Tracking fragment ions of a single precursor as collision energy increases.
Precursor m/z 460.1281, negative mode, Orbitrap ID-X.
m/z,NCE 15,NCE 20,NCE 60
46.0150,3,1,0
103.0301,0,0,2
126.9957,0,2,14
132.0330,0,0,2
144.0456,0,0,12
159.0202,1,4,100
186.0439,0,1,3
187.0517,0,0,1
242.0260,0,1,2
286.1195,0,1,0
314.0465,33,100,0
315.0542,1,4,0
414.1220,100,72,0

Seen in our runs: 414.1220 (C21H21ClN3O4-) tops the low-energy scan, 159.0202 (C8H3N2O2-) tops the high-energy scan.
Which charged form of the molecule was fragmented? [M+HCOO]-
Note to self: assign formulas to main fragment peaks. 414.1220 C21H21ClN3O4-, 159.0202 C8H3N2O2-, 144.0456 C9H6NO-, 126.9957 C6H4ClO-
Write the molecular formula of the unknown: C21H22ClN3O4
Candidate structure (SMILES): CC(Oc1ccccc1Cl)C(=O)Nc1ccc2onc(CN3CCOCC3)c2c1
